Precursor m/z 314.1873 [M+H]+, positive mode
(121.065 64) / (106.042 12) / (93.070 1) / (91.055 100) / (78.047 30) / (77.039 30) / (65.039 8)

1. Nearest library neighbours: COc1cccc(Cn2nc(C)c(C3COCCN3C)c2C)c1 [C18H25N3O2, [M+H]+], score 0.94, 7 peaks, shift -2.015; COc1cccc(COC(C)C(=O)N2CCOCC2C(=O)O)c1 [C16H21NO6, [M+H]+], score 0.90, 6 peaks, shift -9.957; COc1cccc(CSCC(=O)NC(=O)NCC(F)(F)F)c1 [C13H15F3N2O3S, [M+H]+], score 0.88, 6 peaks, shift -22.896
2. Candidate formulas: C16H28NO3P (-2.1 ppm), C18H23N3O2 (+3.2 ppm), C8H21F2N9O2 (+4.5 ppm), C11H28FN5S2 (+9.6 ppm); 26 CHNOPSFCl formulas within 10 ppm
3. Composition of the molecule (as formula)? C18H23N3O2
4. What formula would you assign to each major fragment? 121.065 C8H9O+, 91.055 C7H7+, 78.047 C6H6+, 77.039 C6H5+, 65.039 C5H5+
5. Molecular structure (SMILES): COc1cccc(Cn2nc(C)c(C3CCCC(=O)N3)c2C)c1
6. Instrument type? Bruker timsTOF Pro 2
7. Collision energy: 60 eV
8. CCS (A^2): 181.7
